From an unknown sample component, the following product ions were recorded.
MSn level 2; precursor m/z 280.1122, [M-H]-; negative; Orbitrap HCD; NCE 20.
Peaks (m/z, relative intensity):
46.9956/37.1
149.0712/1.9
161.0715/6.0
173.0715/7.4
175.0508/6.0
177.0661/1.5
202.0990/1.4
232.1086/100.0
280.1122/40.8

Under [M-H]-, neutral M equals 280.1122 + 1.0073 = 281.1195 Da.
5 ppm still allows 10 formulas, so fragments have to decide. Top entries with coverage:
C13H19N3O2S -1.1 ppm, 99%
C8H20ClN7S +1.9 ppm, 23%
C10H17F2N3O4 +2.7 ppm, 1%
Chosen: C13H19N3O2S. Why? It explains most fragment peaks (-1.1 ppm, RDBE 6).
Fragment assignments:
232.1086 C12H14N3O2-, loss of methanethiol (CH4S)
175.0508 C9H7N2O2-, loss of C4H11NS
173.0715 C10H9N2O-, loss of C3H9NOS
161.0715 C9H9N2O-, loss of C4H9NOS
46.9956 CH3S-, loss of C12H15N3O2
Annotation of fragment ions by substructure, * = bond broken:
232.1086 *CCC(N)C(=O)Nc1cccc(C(=O)NC)c1
175.0508 *C(=O)Nc1cccc(C(=O)NC)c1
173.0715 *CCC(N)C(=O)Nc1cccc(*)c1
161.0715 *CC(N)C(=O)Nc1cccc(*)c1
Conclusion: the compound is CNC(=O)c1cccc(NC(=O)C(N)CCSC)c1, formula C13H19N3O2S.
